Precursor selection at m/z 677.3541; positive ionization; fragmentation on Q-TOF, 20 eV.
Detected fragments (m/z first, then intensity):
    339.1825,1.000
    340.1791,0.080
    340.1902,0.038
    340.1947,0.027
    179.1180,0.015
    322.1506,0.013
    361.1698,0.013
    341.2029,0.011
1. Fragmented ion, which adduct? [2M+H]+
2. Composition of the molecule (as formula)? C19H22N4O2
3. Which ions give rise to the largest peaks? 339.1825 C19H23N4O2+
4. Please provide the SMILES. c1c[nH]c2cccc(C(=O)NC3CCCOC3c3cnn(CC)c3)c12
